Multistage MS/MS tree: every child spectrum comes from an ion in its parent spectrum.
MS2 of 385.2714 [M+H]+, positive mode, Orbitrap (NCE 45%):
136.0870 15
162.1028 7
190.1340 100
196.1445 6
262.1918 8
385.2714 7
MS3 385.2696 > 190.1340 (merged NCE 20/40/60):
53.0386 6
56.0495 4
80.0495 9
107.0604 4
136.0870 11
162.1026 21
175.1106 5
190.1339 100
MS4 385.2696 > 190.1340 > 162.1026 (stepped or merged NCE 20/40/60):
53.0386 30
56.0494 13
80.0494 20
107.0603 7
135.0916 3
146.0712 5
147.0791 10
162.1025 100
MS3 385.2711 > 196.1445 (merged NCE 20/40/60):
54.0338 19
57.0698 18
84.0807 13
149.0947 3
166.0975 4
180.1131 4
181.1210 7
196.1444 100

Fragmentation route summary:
C21H33N6O+ -(C10H17N3O)-> C11H16N3+ -(C2H4)-> C9H12N3+
C21H33N6O+ -(C11H15N3)-> C10H18N3O+
formula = C21H32N6O
smiles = CCc1cc(N2CCCC(Nc3cc(COC)nc(C(C)(C)C)n3)C2)ncn1
